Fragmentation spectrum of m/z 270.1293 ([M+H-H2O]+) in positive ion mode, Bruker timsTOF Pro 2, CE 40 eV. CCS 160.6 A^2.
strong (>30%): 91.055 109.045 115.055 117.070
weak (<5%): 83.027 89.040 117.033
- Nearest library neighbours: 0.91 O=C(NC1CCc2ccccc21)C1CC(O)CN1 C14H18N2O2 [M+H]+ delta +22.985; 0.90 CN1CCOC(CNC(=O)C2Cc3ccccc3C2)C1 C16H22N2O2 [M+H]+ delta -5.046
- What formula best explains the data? C17H18FNO2
- Elemental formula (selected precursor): C17H17FNO+
- Which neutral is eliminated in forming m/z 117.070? C8H8FNO
- functional_groups: amide; alcohol; benzene ring; aryl fluoride
- Candidate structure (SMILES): c1ccccc1CC(O)CNC(=O)Cc1ccc(F)cc1
